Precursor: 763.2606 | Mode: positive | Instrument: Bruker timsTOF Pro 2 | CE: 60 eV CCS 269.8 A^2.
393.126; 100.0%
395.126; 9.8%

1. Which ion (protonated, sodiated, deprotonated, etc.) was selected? [2M+Na]+
2. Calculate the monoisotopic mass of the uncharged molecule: 370.1351
3. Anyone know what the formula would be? C20H22N2O3S
4. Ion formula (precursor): C40H44N4NaO6S2+
5. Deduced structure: COc1ccc(NC(=O)C2CSCN2C(=O)Cc2cccc(C)c2)cc1
